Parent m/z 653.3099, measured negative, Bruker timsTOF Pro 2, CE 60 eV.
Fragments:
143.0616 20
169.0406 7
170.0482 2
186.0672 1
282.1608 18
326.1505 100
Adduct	[2M-H]-
Formula	C18H21N3O3
Groups	carboxylic acid, amide, benzene ring, piperidine, imidazole
Smiles	O=C(O)CCC1CCCN(C(=O)c2cncn2-c2ccccc2)C1
